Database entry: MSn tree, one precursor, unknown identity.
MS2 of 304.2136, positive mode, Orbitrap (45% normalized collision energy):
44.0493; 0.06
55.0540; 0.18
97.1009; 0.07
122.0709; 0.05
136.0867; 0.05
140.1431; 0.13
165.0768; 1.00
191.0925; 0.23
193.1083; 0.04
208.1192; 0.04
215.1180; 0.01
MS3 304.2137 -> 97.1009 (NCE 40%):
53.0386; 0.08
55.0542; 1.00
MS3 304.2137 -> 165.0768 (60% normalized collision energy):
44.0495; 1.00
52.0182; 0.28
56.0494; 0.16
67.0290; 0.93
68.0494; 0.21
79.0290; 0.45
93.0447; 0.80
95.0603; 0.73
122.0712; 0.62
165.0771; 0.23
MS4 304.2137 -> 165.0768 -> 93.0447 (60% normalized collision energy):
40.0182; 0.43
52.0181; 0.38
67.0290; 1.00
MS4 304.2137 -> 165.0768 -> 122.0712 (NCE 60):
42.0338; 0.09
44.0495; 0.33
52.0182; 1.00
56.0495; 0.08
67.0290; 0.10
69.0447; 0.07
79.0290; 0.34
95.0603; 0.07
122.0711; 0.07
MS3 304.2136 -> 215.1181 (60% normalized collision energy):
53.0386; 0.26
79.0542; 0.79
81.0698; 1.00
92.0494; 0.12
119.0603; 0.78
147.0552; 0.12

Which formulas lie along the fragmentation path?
C16H26N5O+ -(C9H13N5O)-> C7H13+
C16H26N5O+ -(C9H17N)-> C7H9N4O+ -(CHNO)-> C6H8N3+
- Anyone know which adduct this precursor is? [M+H]+
- Which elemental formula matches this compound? C16H25N5O
- 2D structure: NC(=O)c1cc(N2CCN(CC3CCCCC3)CC2)ncn1
